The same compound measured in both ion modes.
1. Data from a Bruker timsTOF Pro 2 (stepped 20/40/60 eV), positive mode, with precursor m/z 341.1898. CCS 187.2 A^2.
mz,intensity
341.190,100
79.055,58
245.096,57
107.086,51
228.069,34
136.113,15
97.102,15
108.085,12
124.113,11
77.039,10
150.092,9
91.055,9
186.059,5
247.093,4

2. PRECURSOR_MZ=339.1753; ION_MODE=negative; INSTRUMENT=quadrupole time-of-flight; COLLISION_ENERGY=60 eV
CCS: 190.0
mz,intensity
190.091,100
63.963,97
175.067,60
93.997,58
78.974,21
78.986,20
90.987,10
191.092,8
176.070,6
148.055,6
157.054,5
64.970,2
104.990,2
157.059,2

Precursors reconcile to 340.1825 from 341.1898 as [M+H]+, 340.1826 from 339.1753 as [M-H]-.
MolecularFormula: C17H28N2O3S. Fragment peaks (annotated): from the [M+H]+ precursor, 245.096 C10H17N2O3S+, 228.069 C10H14NO3S+, 136.113 C9H14N+, 107.086 C8H11+, 79.055 C6H7+. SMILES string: CC1CCC(NS(=O)(=O)CC(=O)NC2C3C4CCC(C4)C23)CC1.
